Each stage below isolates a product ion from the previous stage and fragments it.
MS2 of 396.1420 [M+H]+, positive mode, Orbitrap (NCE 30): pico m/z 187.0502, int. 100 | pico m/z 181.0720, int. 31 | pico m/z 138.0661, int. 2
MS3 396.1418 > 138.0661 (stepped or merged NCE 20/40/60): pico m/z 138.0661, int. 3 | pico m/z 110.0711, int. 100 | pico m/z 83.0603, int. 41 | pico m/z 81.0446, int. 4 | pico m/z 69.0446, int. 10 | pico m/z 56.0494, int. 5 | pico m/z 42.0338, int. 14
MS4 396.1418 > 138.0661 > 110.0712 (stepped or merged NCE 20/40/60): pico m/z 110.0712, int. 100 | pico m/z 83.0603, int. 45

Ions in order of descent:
C18H18N7O4+ -(C12H10N4O3)-> C6H8N3O+ -(CO)-> C5H8N3+
1. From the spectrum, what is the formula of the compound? C18H17N7O4
2. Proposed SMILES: c1cc(-n2cc[nH]c2=O)ccc1C(=O)NCC1(c2nccn2C)NC(=O)NC1=O
